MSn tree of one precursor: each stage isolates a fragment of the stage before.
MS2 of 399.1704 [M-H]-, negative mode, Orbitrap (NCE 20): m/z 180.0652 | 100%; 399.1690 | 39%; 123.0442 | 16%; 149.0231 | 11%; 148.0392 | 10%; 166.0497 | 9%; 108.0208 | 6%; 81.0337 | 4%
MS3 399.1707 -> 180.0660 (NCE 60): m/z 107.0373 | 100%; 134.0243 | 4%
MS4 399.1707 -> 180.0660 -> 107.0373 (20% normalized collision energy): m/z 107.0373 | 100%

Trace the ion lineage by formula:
C25H23N2O3- -(C16H13N)-> C9H10NO3-
Q: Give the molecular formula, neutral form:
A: C25H24N2O3
Q: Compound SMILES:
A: COc1ccccc1OCC(=O)NCC(c1ccccc1)c1c[nH]c2ccccc12
